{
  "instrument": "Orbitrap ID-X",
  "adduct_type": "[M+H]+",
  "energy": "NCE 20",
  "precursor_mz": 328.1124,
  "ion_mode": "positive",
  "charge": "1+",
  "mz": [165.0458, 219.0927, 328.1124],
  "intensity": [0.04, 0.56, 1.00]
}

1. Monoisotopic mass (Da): 327.1053
2. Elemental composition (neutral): C14H18FN3O3S
3. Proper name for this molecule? N-[1-(6-fluoro-1,3-benzoxazol-2-yl)piperidin-4-yl]-N-methylmethanesulfonamide
4. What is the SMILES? CN(C1CCN(c2nc3ccc(F)cc3o2)CC1)S(C)(=O)=O
